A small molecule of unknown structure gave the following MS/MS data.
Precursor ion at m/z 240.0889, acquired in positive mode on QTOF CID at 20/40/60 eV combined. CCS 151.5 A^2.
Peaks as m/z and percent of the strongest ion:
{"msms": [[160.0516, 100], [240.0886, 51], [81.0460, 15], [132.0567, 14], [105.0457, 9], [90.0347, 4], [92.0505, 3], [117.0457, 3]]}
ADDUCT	[M+H]+
NEUTRAL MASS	239.0807
PRECURSOR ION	C12H10N5O+
FRAGMENTS	160.0516 C8H6N3O+; 132.0567 C7H6N3+; 117.0457 C7H5N2+; 81.0460 C4H5N2+
FORMULA	C12H9N5O
RDBE	11
GROUPS	amide; benzene ring; imidazole; pyrimidine
SMILES	c1cc(C(=O)Nc2nc3ccccc3[nH]2)ncn1
